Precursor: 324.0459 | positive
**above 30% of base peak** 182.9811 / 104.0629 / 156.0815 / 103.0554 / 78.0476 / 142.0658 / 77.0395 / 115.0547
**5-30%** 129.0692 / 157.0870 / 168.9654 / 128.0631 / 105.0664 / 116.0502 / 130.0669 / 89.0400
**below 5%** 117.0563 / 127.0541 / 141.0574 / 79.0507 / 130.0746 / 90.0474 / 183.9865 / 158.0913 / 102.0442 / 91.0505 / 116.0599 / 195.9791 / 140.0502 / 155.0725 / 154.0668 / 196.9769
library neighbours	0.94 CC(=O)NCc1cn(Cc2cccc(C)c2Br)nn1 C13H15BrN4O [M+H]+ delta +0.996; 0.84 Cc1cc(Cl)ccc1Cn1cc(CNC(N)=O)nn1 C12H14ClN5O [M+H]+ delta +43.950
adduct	[M+H]+
formula	C12H14BrN5O
fragments	182.9811 C8H8Br+; 104.0629 C8H8+; 103.0554 C8H7+
diagnostic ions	77.0395 = phenyl
name	({1-[(2-bromo-3-methylphenyl)methyl]-1H-1,2,3-triazol-4-yl}methyl)urea
smiles	Cc1cccc(Cn2cc(CNC(N)=O)nn2)c1Br
instrument	Bruker timsTOF Pro 2
collision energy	60 eV
ccs	164.3
